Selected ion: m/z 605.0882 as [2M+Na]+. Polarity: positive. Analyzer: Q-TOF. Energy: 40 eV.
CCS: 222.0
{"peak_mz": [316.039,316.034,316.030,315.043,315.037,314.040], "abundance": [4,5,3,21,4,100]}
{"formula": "C13H13N3OS2", "rdbe": "9"}
